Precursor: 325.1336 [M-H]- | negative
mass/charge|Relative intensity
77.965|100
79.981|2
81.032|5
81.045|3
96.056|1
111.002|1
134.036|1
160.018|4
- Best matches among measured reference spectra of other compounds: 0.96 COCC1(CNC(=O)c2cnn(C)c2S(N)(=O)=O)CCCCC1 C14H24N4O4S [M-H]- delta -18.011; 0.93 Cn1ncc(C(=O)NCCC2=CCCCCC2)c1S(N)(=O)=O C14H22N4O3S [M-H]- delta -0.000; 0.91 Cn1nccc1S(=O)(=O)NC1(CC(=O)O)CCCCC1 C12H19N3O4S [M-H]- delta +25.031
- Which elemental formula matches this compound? C14H22N4O3S
- What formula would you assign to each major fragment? 160.018 C4H6N3O2S-, 81.045 C4H5N2-, 77.965 NO2S-
- Predicted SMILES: Cn1ncc(C(=O)NC2CC2C2CCCCC2)c1S(N)(=O)=O
- Which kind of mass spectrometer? Bruker timsTOF Pro 2
- Which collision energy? 60 eV
- CCS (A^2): 192.3
